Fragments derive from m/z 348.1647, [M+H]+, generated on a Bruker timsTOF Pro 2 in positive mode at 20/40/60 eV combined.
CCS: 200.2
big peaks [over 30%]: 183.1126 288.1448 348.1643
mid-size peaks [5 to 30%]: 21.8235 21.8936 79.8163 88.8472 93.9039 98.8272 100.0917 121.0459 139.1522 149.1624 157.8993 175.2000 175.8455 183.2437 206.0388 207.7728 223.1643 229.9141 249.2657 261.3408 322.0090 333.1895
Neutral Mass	347.1569
Candidate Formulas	C15H24F2N3O2P (0.0 ppm), C9H26FN7O2S2 (+0.2 ppm), C14H20F3N5O2 (+1.5 ppm), C16H26FNO4S (+2.2 ppm), C16H27ClFN3S (-6.9 ppm); 51 CHNOPSFCl formulas within 10 ppm
Formula	C14H20F3N5O2
Precursor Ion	C14H21F3N5O2+
Smiles	CC(=O)N1CCC(CNC(=O)Nc2cn(C)nc2C(F)(F)F)CC1
